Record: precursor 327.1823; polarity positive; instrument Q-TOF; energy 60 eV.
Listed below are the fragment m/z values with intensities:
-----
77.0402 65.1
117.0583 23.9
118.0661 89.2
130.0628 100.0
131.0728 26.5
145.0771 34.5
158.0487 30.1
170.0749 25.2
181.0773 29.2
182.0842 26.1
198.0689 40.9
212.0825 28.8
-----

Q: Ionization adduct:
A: [M+H]+
Q: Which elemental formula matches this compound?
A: C18H22N4O2
Q: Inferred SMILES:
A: Cc1c(C2CC2)nn(-c2ccccc2)c1NC(=O)N1CCOCC1
Q: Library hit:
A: N-(3-cyclopropyl-4-methyl-1-phenyl-1H-pyrazol-5-yl)morpholine-4-carboxamide
